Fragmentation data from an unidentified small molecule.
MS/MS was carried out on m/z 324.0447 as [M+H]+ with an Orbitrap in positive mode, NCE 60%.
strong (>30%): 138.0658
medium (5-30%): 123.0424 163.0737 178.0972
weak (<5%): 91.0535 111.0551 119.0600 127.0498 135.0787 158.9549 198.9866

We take [M+H]+, so the intact neutral weighs 324.0447 - 1.0073 = 323.0374 Da.
Elemental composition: C12H14BrN5O, -2.3 ppm, RDBE 8.
What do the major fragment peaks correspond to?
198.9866 C7H8BrN2+, loss of C5H7N3O
178.0972 C9H12N3O+, loss of C3H3BrN2
163.0737 C8H9N3O+, loss of C4H6BrN2
138.0658 C6H8N3O+, loss of C6H7BrN2
135.0787 C7H9N3+, loss of C5H6BrN2O
123.0424 C5H5N3O+, loss of C7H10BrN2
119.0600 C7H7N2+, loss of C5H8BrN3O
111.0551 C5H7N2O+, loss of C7H8BrN3
Which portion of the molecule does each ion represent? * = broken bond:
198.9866 *CC(C*)Cn1cc(Br)cn1
178.0972 *CC1CN(c2ncc(OC)cn2)C1
163.0737 *C1CN(c2ncc(OC)cn2)C1
135.0787 *c1cnn(CC2CN(*)C2)c1
The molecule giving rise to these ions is COc1cnc(N2CC(Cn3cc(Br)cn3)C2)nc1 (C12H14BrN5O).
